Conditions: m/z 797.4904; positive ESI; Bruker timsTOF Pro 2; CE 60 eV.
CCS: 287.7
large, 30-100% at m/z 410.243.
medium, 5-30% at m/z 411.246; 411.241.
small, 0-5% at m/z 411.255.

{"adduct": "[2M+Na]+", "formula": "C22H33N3O3"}
